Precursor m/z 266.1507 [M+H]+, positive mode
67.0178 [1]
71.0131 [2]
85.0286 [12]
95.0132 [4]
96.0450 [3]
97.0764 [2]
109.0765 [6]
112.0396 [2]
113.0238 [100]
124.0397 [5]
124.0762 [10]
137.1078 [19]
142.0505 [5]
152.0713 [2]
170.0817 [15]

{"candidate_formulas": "C13H19N3O3 (+2.9 ppm), C13H19F4N (-7.3 ppm), C13H22ClF2N (+9.6 ppm); 11 CHNOPSFCl formulas within 10 ppm", "formula": "C13H19N3O3", "fragments": "170.0817 C8H12NO3+, 137.1078 C8H13N2+, 113.0238 C5H5O3+", "smiles": "Cc1cc(C)n(CCCNC(=O)C2CC2C(=O)O)n1", "instrument": "Bruker timsTOF Pro 2", "collision_energy": "40 eV", "ccs": "165.0"}
